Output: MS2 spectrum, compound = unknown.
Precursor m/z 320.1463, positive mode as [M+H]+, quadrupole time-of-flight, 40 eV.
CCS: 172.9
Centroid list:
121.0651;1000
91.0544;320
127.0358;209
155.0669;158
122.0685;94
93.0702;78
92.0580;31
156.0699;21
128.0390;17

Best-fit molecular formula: C18H19F2NO2
Proposed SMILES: c1ccc(CC(=O)NC(C)(C)c2ccc(F)c(F)c2)c(OC)c1
